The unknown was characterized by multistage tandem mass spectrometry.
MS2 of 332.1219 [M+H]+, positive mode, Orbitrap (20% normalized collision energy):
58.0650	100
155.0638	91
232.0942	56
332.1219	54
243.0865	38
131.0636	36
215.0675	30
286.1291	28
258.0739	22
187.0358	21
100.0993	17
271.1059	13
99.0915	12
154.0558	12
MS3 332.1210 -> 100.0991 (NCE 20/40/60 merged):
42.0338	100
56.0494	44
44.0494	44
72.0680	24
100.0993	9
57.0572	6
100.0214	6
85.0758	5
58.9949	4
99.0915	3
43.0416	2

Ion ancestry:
C12H22N5O2S2+ -(C7H10N3O2S2)-> C5H12N2+
Elemental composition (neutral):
C12H21N5O2S2
Structural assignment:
CNC(=C[N+](=O)[O-])NCCSCc1csc(CN(C)C)n1
Any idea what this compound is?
Axid Ar
